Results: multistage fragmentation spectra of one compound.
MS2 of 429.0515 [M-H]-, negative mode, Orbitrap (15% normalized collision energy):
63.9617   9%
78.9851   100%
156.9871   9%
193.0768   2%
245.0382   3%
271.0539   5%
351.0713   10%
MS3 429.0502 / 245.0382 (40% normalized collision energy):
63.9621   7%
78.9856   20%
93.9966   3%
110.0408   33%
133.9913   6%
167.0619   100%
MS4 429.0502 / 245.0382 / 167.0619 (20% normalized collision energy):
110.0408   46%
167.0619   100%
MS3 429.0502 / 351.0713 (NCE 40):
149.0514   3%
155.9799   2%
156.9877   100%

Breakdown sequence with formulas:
C18H19ClFN2O3S2-, minus CH2O2S gives C17H17ClFN2OS-
Formula	C18H20ClFN2O3S2
Smiles	CS(=O)(=O)N(CC(=O)NCCSCc1cccc(Cl)c1)c1ccc(F)cc1
